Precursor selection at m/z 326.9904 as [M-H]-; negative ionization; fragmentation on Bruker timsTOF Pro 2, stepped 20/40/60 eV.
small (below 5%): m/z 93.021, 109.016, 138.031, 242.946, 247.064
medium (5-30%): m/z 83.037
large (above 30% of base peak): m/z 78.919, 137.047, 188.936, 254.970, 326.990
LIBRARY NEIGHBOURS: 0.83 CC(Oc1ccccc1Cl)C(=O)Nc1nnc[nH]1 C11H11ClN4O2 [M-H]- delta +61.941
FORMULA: C11H10BrFN4O2
NEUTRAL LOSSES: BrH (hydrogen bromide) to 247.064
DIAGNOSTIC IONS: 78.919 = bromide
SMILES: CC(Oc1ccc(F)cc1Br)C(=O)Nc1nnc[nH]1
NAME: 2-(2-bromo-4-fluorophenoxy)-N-(4H-1,2,4-triazol-3-yl)propanamide
